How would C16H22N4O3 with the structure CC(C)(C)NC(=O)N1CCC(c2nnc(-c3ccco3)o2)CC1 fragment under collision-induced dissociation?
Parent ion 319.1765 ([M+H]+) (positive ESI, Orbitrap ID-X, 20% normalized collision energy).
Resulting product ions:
mz 220.108 | intensity 46 | ann C11H14N3O2+
mz 246.087 | intensity 100 | ann C12H12N3O3+
mz 263.114 | intensity 42 | ann C12H15N4O3+
mz 319.176 | intensity 3 | ann C16H23N4O3+
